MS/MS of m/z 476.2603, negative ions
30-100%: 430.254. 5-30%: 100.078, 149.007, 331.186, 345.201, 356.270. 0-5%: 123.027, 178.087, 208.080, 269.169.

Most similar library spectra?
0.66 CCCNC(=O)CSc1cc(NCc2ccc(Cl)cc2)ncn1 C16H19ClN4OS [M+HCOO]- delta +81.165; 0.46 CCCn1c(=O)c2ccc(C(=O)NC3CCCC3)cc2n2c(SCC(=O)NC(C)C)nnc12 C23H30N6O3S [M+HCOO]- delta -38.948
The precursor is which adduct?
[M+HCOO]-
Formula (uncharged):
C24H37N3O2S
Top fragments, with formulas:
430.254 C24H36N3O2S-, 345.201 C20H29N2OS-, 331.186 C19H27N2OS-, 208.080 C11H14NOS-, 149.007 C8H5OS-, 100.078 C5H10NO-
What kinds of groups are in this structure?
amide, tertiary amine, thioether, benzene ring, piperidine
Propose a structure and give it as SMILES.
CC(C)NC(=O)CSc1ccccc1C(=O)NCC1(N2CCCCC2)CCCCC1
Which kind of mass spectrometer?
Bruker timsTOF Pro 2
CE:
stepped 20/40/60 eV
CCS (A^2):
215.1
